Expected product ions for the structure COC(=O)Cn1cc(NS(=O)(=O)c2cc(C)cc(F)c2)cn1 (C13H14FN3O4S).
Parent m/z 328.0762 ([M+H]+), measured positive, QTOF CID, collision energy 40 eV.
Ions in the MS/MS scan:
{109.045, 100} (C7H6F+)
{67.042, 90}
{126.066, 89} (C5H8N3O+)
Ion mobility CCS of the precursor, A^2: 177.4
